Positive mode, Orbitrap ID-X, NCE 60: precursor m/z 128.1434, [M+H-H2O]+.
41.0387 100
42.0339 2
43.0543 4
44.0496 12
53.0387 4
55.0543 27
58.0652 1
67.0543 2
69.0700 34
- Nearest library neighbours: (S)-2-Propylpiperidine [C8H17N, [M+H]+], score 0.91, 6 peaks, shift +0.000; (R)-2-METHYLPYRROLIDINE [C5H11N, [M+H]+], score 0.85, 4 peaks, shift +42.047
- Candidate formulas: C8H19NO (+0.2 ppm)
- Predicted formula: C8H19NO
- Any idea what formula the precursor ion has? C8H18N+
- What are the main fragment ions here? 69.0700 C5H9+, 55.0543 C4H7+, 53.0387 C4H5+, 44.0496 C2H6N+, 41.0387 C3H5+
- Loss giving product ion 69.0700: C3H9N
- Structure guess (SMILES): CC(N)CCCC(C)(C)O
